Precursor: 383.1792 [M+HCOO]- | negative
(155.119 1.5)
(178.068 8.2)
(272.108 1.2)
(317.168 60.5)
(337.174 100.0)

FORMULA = C18H24F2N2O2
PRECURSOR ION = C19H25F2N2O4-
FRAGMENTS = 337.174 C18H23F2N2O2-, 317.168 C18H22FN2O2-, 178.068 C10H9FNO-
NEUTRAL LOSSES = CH2O2 (formic acid from the adduct) to 337.174
NAME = 1-[3-(2,4-difluorophenyl)butanamido]-N-ethylcyclopentane-1-carboxamide
SMILES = CCNC(=O)C1(NC(=O)CC(C)c2ccc(F)cc2F)CCCC1
INSTRUMENT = Bruker timsTOF Pro 2
COLLISION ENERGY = 20 eV
CCS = 186.7
